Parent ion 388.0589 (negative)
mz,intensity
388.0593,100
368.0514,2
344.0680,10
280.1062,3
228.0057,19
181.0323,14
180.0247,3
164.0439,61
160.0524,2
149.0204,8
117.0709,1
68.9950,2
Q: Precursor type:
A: [M-H]-
Q: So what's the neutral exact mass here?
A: 389.0657
Q: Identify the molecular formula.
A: C15H14F3N3O4S
Q: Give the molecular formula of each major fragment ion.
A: 344.0680 C14H13F3N3O2S-; 228.0057 C5H5F3N3O2S-; 164.0439 C5H5F3N3-
Q: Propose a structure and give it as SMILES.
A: Cn1cc(NS(=O)(=O)c2cc(C(=O)O)cc3c2CCC3)c(C(F)(F)F)n1
Q: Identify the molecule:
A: 7-{[1-methyl-3-(trifluoromethyl)-1H-pyrazol-4-yl]sulfamoyl}-2,3-dihydro-1H-indene-5-carboxylic acid
Q: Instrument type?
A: Bruker timsTOF Pro 2
Q: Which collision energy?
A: 20/40/60 eV combined
Q: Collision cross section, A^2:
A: 179.8
